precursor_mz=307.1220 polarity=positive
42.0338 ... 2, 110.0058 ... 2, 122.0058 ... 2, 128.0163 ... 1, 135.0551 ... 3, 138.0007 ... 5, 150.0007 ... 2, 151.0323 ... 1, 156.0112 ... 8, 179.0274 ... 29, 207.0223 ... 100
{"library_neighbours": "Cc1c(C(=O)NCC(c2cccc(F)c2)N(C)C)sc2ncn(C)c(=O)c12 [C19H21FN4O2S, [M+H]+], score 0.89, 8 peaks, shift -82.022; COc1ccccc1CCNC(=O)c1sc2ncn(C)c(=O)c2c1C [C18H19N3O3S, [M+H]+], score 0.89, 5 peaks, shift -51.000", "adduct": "[M+H]+", "formula": "C14H18N4O2S", "precursor_ion": "C14H19N4O2S+", "fragments": "207.0223 C9H7N2O2S+; 179.0274 C8H7N2OS+", "rdbe": "8", "smiles": "Cc1c(C(=O)N2CCN(C)CC2)sc2ncn(C)c(=O)c12", "instrument": "Orbitrap ID-X", "collision_energy": "NCE 60%"}
